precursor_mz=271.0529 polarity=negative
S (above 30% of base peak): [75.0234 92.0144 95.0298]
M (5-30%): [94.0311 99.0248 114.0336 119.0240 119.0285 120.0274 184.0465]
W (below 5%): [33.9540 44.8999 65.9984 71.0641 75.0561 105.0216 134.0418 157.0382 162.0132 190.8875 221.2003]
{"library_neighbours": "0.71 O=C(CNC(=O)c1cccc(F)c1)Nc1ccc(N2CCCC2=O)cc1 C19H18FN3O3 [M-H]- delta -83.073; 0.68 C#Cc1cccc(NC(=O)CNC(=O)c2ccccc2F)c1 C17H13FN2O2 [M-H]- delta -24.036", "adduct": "[M-H]-", "formula": "C14H9FN2O3", "rdbe": "11", "smiles": "O=C(Nc1cc(-c2ccccc2F)no1)c1ccoc1", "name": "N-[3-(2-fluorophenyl)-1,2-oxazol-5-yl]furan-3-carboxamide", "instrument": "Bruker timsTOF Pro 2", "collision_energy": "60 eV", "ccs": "160.1"}
